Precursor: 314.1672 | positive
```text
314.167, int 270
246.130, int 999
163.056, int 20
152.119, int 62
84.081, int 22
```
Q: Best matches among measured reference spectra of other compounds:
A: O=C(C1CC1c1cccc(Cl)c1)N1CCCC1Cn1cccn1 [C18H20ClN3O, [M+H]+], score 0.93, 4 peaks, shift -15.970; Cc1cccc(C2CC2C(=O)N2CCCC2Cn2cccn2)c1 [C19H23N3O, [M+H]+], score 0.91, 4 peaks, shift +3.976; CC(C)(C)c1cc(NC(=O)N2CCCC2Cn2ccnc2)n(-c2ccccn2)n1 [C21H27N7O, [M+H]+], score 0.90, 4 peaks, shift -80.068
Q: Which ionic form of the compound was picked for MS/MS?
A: [M+H]+
Q: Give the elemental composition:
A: C18H20FN3O
Q: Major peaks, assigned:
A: 246.130 C15H17FNO+; 152.119 C8H14N3+
Q: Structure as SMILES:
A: O=C(C1CC1c1cccc(F)c1)N1CCCC1Cn1cccn1
Q: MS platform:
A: Bruker timsTOF Pro 2
Q: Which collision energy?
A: 20 eV
Q: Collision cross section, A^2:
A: 178.7
